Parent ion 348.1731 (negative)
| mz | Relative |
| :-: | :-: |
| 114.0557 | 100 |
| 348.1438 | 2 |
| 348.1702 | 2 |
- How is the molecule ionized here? [M-H]-
- Exact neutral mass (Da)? 349.1802
- Formula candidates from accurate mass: C18H24FN3O3 (+0.6 ppm), C13H24F5N3O2 (+4.3 ppm), C18H27ClF3N (+5.6 ppm); 37 CHNOPSFCl formulas within 10 ppm
- Molecular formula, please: C18H24FN3O3
- Elucidated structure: O=C(O)C1CCCN1CCC(=O)N1CCN(c2ccc(F)cc2)CC1
- Instrument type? Bruker timsTOF Pro 2
- Which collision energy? stepped 20/40/60 eV
- CCS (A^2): 193.6
